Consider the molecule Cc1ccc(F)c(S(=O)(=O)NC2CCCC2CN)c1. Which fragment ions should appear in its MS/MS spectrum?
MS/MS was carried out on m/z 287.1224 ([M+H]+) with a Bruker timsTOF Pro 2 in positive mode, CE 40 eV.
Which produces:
m/z 77.039   5, 79.055   17 [C6H7+], 81.071   46 [C6H9+], 83.030   11, 96.081   4 [C6H10N+], 98.097   12 [C6H12N+], 109.045   100 [C7H6F+], 125.040   6, 137.051   22, 157.012   3 [C7H6FOS+], 173.008   62 [C7H6FO2S+]
Ion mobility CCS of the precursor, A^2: 165.8
